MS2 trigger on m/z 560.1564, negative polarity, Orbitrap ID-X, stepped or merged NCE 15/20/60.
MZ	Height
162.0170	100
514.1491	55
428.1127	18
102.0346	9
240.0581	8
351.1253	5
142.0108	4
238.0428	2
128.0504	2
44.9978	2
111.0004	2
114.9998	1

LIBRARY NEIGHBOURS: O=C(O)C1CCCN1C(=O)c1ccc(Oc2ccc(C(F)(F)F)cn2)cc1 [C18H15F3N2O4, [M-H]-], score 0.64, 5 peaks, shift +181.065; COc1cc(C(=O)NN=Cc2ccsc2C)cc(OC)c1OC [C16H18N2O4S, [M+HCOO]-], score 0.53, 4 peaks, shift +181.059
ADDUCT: [M+HCOO]-
CANDIDATE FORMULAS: C27H25ClF3N3O2 (-1.1 ppm), C28H23F2N5OS (-1.8 ppm), C19H27Cl2N9O4 (+3.7 ppm); 207 CHNOPSFCl formulas within 5 ppm
FORMULA: C27H25ClF3N3O2
FRAGMENTS: 514.1491 C27H24ClF3N3O2-, 162.0170 C6H3F3NO-, 102.0346 C7H4N-
SMILES: C(C)(C)(Oc1ccc(C(F)(F)F)cn1)C(=O)NC(C)C(Cc1ccc(Cl)cc1)c1cccc(C#N)c1
